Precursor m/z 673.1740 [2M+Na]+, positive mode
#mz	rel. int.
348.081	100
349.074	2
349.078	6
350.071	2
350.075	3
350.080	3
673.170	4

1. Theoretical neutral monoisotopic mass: 325.0919
2. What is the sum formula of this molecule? C14H19N3O2S2
3. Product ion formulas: 348.081 C14H19N3NaO2S2+
4. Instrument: Bruker timsTOF Pro 2
5. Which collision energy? 20 eV
6. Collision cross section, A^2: 244.7
